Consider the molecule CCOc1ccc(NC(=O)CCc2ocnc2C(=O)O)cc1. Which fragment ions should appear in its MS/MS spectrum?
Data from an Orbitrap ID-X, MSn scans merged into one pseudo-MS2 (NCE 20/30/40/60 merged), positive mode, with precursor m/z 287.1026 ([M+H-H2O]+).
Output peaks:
mass = 55.0178 | abundance = 441
mass = 56.0494 | abundance = 219
mass = 66.0338 | abundance = 192
mass = 69.0698 | abundance = 481
mass = 96.0807 | abundance = 681
mass = 117.0571 | abundance = 193
mass = 122.0236 | abundance = 460
mass = 140.0342 | abundance = 758
mass = 215.0818 | abundance = 488
mass = 259.1081 | abundance = 999
mass = 287.1046 | abundance = 484
